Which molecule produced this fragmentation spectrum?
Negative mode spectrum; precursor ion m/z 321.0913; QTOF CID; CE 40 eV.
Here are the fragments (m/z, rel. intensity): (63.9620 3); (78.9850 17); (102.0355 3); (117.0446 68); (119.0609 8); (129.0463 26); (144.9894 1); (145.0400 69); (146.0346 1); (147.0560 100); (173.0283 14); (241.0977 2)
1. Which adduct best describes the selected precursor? [M-H]-
2. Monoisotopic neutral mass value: 322.0987
3. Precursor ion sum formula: C15H17N2O4S-
4. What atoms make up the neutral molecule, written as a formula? C15H18N2O4S
5. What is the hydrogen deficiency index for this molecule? 8
6. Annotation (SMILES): CS(=O)(=O)CC1(CC(=O)N2CC(=O)Nc3ccccc32)CC1
7. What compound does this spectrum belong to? 4-{2-[1-(methanesulfonylmethyl)cyclopropyl]acetyl}-1,2,3,4-tetrahydroquinoxalin-2-one
